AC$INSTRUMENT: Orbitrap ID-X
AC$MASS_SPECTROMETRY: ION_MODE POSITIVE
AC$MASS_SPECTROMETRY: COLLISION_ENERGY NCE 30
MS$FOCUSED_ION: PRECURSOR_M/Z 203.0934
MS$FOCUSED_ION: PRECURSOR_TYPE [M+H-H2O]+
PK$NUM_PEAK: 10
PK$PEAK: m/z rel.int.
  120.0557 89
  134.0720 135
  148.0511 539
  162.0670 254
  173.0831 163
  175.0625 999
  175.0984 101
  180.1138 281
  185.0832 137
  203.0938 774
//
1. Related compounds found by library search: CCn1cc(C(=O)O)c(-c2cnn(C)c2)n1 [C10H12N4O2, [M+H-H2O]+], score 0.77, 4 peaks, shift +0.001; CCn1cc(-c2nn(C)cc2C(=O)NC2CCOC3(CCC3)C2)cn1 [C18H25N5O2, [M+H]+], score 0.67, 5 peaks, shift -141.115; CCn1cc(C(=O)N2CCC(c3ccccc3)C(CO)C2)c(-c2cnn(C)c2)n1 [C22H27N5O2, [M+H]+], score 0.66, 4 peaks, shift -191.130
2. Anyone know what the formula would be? C10H12N4O2
3. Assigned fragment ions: 185.0832 C10H9N4+, 175.0984 C9H11N4+, 175.0625 C8H7N4O+, 173.0831 C9H9N4+
4. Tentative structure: CCn1cc(-c2nn(C)cc2C(=O)O)cn1
